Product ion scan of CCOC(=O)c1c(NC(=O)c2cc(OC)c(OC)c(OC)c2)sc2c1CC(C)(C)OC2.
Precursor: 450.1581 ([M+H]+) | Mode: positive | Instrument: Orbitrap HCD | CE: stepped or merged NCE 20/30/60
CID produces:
INTENSE at m/z 195.0650.
MODERATE at m/z 139.0749; 152.0464; 167.0700; 238.0901.
FAINT at m/z 79.0537; 109.0643; 111.0805; 122.0361; 124.0515; 185.0810; 192.0477.
